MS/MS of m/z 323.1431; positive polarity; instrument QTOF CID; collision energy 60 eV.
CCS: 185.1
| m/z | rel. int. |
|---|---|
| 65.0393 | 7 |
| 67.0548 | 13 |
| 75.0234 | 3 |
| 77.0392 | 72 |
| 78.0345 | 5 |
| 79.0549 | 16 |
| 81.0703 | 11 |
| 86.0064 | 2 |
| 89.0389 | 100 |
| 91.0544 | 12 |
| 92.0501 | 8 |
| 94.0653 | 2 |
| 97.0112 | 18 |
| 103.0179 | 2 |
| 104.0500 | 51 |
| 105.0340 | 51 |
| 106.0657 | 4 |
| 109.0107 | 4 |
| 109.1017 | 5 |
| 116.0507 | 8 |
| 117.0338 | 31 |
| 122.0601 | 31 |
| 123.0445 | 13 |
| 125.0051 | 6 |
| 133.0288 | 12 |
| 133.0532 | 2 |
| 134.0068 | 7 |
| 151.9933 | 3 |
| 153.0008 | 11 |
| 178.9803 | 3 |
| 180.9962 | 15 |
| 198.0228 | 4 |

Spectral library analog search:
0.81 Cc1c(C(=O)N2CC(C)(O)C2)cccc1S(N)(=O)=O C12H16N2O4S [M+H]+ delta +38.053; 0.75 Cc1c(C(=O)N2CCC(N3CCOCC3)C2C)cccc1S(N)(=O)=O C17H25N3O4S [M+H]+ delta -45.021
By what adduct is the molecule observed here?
[M+H-H2O]+
Elemental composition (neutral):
C16H24N2O4S
Which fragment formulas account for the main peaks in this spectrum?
180.9962 C8H5O3S+; 122.0601 C7H8NO+; 117.0338 C8H5O+; 105.0340 C7H5O+; 104.0500 C7H6N+; 89.0389 C7H5+; 79.0549 C6H7+; 77.0392 C6H5+
Structural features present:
amide, alcohol, sulfonamide, benzene ring
SMILES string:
Cc1c(C(=O)NCC2(O)CCCCCC2)cccc1S(N)(=O)=O
